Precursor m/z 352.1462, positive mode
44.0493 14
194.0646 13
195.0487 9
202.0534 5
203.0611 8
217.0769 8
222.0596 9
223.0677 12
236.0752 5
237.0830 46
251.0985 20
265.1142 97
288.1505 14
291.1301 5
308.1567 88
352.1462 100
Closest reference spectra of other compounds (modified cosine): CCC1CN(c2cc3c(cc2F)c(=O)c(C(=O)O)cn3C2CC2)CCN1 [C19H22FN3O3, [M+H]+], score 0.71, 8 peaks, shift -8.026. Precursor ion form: [M+H]+. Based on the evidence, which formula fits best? C17H19F2N3O3. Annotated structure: CCn1cc(C(=O)O)c(=O)c2cc(F)c(N3CCNC(C)C3)c(F)c21. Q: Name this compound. lomefloxacin. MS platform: Orbitrap ID-X. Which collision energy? stepped or merged NCE 20/30/60.
